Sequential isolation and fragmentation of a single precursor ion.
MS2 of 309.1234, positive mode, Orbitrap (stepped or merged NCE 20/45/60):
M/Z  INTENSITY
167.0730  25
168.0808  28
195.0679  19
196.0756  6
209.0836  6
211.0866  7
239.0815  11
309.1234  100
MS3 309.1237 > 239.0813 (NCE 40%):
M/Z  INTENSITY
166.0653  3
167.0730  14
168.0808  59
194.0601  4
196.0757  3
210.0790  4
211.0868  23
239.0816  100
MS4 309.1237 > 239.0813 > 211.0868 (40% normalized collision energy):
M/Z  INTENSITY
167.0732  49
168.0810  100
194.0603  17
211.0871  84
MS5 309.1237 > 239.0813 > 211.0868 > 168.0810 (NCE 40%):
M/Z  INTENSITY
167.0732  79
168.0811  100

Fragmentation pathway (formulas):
C18H17N2O3+ -(C4H6O)-> C14H11N2O2+ -(CO)-> C13H11N2O+ -(CHNO)-> C12H10N+
Q: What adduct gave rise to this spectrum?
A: [M+H]+
Q: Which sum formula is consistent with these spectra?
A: C18H16N2O3
Q: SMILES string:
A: O=C(NC1CCOC1)c1cc(-c2ccco2)nc2ccccc12
